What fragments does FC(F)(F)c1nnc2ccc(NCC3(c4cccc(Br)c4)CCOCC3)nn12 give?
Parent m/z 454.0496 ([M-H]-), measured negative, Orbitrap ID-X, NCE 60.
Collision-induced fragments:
#mass|Int.
78.9183|1.00
87.9999|0.02
159.0168|0.10
187.0229|0.99
